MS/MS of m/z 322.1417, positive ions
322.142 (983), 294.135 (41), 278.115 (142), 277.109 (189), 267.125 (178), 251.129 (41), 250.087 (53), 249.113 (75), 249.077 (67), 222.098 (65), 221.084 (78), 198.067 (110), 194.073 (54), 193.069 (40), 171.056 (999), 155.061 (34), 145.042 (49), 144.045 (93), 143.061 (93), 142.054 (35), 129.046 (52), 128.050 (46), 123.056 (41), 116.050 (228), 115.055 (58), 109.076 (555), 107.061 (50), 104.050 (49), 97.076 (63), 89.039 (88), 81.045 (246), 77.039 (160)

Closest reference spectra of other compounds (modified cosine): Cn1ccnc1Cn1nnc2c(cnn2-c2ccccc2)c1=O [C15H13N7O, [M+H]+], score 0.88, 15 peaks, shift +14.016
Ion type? [M+H]+
Elemental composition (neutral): C16H15N7O
What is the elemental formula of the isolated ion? C16H16N7O+
Major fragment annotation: 278.115 C14H12N7+; 109.076 C6H9N2+; 107.061 C6H7N2+; 97.076 C5H9N2+; 81.045 C4H5N2+; 77.039 C6H5+
Substructures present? benzene ring, imidazole, pyrazole
Deduced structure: c1ccccc1-n1ncc2c(=O)n(Cc3nccn3CC)nnc21
Instrument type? Bruker timsTOF Pro 2
Collision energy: 20/40/60 eV combined
Collision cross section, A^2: 177.1
